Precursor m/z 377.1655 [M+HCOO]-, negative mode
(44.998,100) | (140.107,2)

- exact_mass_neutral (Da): 332.1671
- Formula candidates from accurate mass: C17H30ClO2P (+0.3 ppm), C17H24N4OS (+0.6 ppm), C16H28O5S (+4.7 ppm); 19 CHNOPSFCl formulas within 5 ppm
- Give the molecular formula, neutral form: C17H24N4OS
- Give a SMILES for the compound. C1CN(c2ncnc3sc(CC)cc23)CC1C(=O)NC(C)(C)C
- Instrument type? Orbitrap ID-X
- Which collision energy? NCE 60%
